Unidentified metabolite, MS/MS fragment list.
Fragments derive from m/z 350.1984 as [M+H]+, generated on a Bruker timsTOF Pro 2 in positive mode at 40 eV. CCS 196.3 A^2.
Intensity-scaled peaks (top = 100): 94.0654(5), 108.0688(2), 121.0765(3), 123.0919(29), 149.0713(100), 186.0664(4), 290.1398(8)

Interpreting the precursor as [M+H]+ gives M = 350.1984 - 1.0073, i.e. 349.1911 Da.
Accurate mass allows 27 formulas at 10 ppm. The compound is C20H23N5O (+2.5 ppm, 12 rings plus double bonds).
Breaking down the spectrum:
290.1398 C17H16N5+, loss of C3H8O
186.0664 C10H8N3O+, loss of C10H16N2
149.0713 C8H9N2O+, loss of C12H15N3
123.0919 C7H11N2+, loss of C13H13N3O
94.0654 C6H8N+, loss of C14H16N4O
Pieces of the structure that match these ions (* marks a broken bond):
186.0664 *C(=O)Nc1cc(-c2ccccc2)nn1*
149.0713 *C(=O)c1ccc(N(C)C)nc1
123.0919 *c1ccc(N(C)C)nc1
Spectrum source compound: c1(-c2cc(NC(=O)c3ccc(N(C)C)nc3)n(C(C)C)n2)ccccc1, C20H23N5O.
